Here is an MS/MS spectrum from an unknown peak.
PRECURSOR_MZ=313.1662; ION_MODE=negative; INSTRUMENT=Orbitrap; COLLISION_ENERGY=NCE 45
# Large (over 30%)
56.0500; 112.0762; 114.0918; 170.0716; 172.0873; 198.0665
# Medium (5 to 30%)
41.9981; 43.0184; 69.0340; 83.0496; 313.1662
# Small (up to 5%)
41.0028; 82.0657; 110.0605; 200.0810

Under [M-H]-, neutral M equals 313.1662 + 1.0073 = 314.1735 Da.
Even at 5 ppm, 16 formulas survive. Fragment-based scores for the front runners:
C10H19FN10O +2.4 ppm, 90%
C17H22N4O2 -2.5 ppm, 99%
C8H24FN8O2P -2.9 ppm, 99%
C9H24ClFN8O -3.5 ppm, 70%
Coverage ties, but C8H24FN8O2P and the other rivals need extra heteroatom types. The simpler C17H22N4O2 is right (-2.5 ppm; RDBE 9).
Given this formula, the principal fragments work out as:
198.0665 C11H8N3O-, loss of C6H13NO
172.0873 C10H10N3-, loss of C7H11NO2
170.0716 C10H8N3-, loss of C7H13NO2
112.0762 C6H10NO-, loss of C11H11N3O
56.0500 C3H6N-, loss of C14H15N3O2
Assign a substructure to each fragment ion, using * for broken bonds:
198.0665 *C(=O)Nc1cccc(-c2nccn2C)c1
172.0873 *Nc1cccc(-c2nccn2C)c1
170.0716 *Nc1cccc(-c2nccn2C)c1
112.0762 *N1CCCC(CO)C1
Verdict: Cn1ccnc1-c1cccc(NC(=O)N2CCCC(CO)C2)c1 (formula C17H22N4O2).
